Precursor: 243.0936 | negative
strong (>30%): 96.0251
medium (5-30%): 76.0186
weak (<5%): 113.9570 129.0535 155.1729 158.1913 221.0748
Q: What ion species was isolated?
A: [M-H]-
Q: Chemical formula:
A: C14H13FN2O
Q: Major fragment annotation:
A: 96.0251 C5H3FN-; 76.0186 C5H2N-
Q: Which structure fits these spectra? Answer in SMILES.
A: CCc1ccc(NC(=O)c2ccncc2F)cc1
Q: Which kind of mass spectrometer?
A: Bruker timsTOF Pro 2
Q: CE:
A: 40 eV
Q: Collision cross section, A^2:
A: 157.7
